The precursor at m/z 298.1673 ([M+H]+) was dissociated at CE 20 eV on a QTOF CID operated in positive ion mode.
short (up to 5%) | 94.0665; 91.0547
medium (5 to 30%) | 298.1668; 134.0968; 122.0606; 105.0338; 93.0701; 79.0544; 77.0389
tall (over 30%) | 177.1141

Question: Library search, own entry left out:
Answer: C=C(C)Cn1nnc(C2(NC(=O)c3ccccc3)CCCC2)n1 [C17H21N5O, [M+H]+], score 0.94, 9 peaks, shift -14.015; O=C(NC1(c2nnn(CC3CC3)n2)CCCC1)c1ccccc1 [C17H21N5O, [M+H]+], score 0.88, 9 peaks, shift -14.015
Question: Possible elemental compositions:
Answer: C12H27NO5S (-3.3 ppm), C16H19N5O (+3.6 ppm), C8H23N7O3S (+5.8 ppm), C13H23N5OS (-7.8 ppm); 19 CHNOPSFCl formulas within 10 ppm
Question: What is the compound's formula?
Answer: C16H19N5O
Question: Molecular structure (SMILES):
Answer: C=CCn1nnc(C2(NC(=O)c3ccccc3)CCCC2)n1
